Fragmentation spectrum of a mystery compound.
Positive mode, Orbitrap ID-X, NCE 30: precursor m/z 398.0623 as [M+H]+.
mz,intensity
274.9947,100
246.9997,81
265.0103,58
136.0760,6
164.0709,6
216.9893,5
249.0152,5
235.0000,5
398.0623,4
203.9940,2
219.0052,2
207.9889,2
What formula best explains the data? C19H15N3O3S2
Please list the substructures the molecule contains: amide, methoxy, benzene ring, thiophene, pyrimidine
Output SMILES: COc1ccccc1NC(=O)Cn1cnc2scc(-c3cccs3)c2c1=O
